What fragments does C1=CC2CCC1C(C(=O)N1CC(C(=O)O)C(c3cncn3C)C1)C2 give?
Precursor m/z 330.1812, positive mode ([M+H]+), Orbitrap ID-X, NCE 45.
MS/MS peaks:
330.1816:10[C18H24N3O3+] 250.1190:100[C12H16N3O3+] 222.0877:6[C10H12N3O3+] 196.1082:25[C9H14N3O2+] 179.0817:4[C9H11N2O2+] 178.0978:4[C9H12N3O+] 174.0477:2 167.0818:2[C8H11N2O2+] 135.0918:7[C8H11N2+] 122.0838:2[C7H10N2+] 107.0855:3[C8H11+] 95.0854:5[C7H11+] 81.0698:4[C6H9+] 79.0541:4[C6H7+]
